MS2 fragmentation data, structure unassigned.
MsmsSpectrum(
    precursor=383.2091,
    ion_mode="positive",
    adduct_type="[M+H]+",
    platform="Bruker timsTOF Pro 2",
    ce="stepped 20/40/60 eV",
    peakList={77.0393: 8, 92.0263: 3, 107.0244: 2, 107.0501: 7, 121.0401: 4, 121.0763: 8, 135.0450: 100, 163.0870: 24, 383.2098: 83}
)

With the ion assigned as [M+H]+, the free molecule has mass 383.2091 - 1.0073 = 382.2018.
We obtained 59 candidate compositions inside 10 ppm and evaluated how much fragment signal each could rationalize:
C18H27FN4O4 +0.5 ppm, 100%
C19H31N2O4P -0.8 ppm, 100%
C21H26N4O3 +3.5 ppm, 100%
Equal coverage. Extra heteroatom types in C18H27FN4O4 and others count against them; C21H26N4O3 stands (+3.5 ppm, RDBE 11).
Which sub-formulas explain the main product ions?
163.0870 C9H11N2O+, loss of C12H16N2O2
135.0450 C8H7O2+, loss of C13H20N4O; methylenedioxybenzyl or methoxybenzoyl
121.0763 C7H9N2+, loss of C14H18N2O3
107.0501 C7H7O+, loss of C14H20N4O2
77.0393 C6H5+, loss of C15H22N4O3; phenyl
Taken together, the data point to COc1ccc(C(=O)N2CCN(C(=O)c3cnc4n3C(C)CCC4)CC2)cc1 (C21H26N4O3).
